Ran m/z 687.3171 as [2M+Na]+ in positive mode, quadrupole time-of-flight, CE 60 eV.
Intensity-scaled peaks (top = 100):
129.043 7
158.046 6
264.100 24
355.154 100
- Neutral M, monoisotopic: 332.1637
- Empirical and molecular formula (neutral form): C20H20N4O
- Major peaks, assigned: 355.154 C20H20N4NaO+, 129.043 C6H6N2Na+
- Report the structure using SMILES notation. O=C(NC(Cc1ccccc1)c1ccccn1)c1cn2c(n1)CCC2
